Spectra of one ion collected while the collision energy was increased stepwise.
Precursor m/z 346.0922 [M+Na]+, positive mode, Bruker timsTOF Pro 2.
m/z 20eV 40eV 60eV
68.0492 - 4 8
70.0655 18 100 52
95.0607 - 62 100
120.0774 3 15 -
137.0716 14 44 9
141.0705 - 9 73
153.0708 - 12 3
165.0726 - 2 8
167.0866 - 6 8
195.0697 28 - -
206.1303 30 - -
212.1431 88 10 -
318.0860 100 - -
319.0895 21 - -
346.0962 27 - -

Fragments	120.0774 C6H11NNa+, 70.0655 C4H8N+
Formula	C11H16F3N5OS
Smiles	CC1CCN(C(=O)CSc2nnnn2CC(F)(F)F)CC1
